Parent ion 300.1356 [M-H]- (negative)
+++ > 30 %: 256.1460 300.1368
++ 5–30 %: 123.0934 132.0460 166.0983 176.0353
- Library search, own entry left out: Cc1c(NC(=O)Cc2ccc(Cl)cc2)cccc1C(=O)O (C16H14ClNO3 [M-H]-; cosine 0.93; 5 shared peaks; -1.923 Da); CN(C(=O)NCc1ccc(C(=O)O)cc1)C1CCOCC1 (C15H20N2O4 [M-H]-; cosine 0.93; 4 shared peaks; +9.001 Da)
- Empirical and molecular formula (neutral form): C16H19N3O3
- Annotated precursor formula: C16H18N3O3-
- Determine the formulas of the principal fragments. 256.1460 C15H18N3O-; 176.0353 C9H6NO3-; 166.0983 C8H12N3O-
- Neutral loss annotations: CO2 (carbon dioxide) to 256.1460
- Give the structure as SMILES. Cc1ccc(NC(=O)c2cc(C(C)C)nn2C)cc1C(=O)O
- Which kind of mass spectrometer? Bruker timsTOF Pro 2
- Which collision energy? 20/40/60 eV combined
- CCS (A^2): 185.4
